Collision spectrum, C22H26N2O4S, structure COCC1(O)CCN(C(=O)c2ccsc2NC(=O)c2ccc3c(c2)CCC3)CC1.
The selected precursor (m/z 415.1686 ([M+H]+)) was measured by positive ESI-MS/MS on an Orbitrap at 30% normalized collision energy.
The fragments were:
Tall:
128.1066 [C7H14NO+]; 145.0644 [C10H9O+]; 146.1172 [C7H16NO2+]; 270.0583 [C15H12NO2S+]
Medium:
96.0804 [C6H10N+]; 182.0873 [C9H14N2S+]; 227.0452
